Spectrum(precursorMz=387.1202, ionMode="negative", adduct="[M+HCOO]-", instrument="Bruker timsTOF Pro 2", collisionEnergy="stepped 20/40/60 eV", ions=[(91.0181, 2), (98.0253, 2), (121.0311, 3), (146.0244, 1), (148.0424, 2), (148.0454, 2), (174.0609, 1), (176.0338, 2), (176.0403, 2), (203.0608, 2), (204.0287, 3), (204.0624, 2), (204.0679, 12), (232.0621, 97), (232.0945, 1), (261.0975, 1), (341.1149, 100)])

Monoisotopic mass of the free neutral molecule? 342.1216. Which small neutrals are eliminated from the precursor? CH2O2 (formic acid from the adduct) to 341.1149. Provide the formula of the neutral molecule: C18H18N2O5. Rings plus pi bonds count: 11. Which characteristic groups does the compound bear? amide; lactam; benzene ring; furan. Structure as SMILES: C(c1ccco1)N1CC(C(=O)NCc2ccc3c(c2)OCO3)CC1=O. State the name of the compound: N-[(1,3-dioxaindan-5-yl)methyl]-1-[(furan-2-yl)methyl]-5-oxopyrrolidine-3-carboxamide.
